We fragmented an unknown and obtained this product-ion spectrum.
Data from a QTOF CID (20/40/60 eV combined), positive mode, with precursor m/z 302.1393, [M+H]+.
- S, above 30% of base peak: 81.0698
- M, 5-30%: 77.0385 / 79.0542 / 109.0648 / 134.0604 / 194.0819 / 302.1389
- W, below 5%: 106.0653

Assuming [M+H]+, what neutral mass results? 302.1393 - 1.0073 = 301.1320 Da.
A 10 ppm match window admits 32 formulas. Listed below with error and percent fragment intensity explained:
C10H19N7O2S -0.2 ppm, 100%
C14H20FNO5 -1.8 ppm, 100%
C17H19NO4 +2.0 ppm, 100%
C12H20ClN5O2 +4.9 ppm, 100%
Result: C17H19NO4 (+2.0 ppm, RDBE 9). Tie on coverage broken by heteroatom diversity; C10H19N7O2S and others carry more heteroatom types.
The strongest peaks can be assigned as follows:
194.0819 C10H12NO3+, loss of C7H8O
134.0604 C8H8NO+, loss of C9H12O3
109.0648 C7H9O+, loss of C10H11NO3
81.0698 C6H9+, loss of C11H11NO4
79.0542 C6H7+, loss of C11H13NO4
Explained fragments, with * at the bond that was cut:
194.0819 *N1CC(C(=O)OC)Oc2ccccc21
134.0604 *C1CN(*)c2ccccc2O1
109.0648 *C(=O)C1CC=CCC1
81.0698 *C1CC=CCC1
Spectrum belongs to methyl 4-(cyclohex-3-ene-1-carbonyl)-3,4-dihydro-2H-1,4-benzoxazine-2-carboxylate (C17H19NO4); structure given as COC(=O)C1CN(C(=O)C2CC=CCC2)c2ccccc2O1.
